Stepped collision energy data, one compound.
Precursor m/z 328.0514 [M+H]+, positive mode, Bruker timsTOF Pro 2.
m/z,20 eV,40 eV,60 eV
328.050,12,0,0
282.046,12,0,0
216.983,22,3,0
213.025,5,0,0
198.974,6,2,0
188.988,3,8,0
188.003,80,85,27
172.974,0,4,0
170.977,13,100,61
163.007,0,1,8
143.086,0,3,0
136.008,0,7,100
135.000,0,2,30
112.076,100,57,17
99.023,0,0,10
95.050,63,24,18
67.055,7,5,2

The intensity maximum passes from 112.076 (C6H10NO+) at low energy to 136.008 (C8H5Cl+) at high energy.
Label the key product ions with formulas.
282.046 C14H14Cl2NO+; 216.983 C9H7Cl2O2+; 188.003 C8H8Cl2N+; 170.977 C8H5Cl2+; 136.008 C8H5Cl+; 135.000 C8H4Cl+; 112.076 C6H10NO+; 95.050 C6H7O+
Which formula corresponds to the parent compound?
C15H15Cl2NO3
Give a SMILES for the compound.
OC(=O)C(C)(NC(=O)C1CC12CC2)c1ccc(Cl)c(Cl)c1
Name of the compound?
2-(3,4-dichlorophenyl)-2-({spiro[2.2]pentan-1-yl}formamido)propanoic acid
